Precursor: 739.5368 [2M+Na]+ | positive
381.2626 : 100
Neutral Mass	358.2733
Formula	C21H34N4O
Instrument	Bruker timsTOF Pro 2
Collision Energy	40 eV
Ccs	280.9
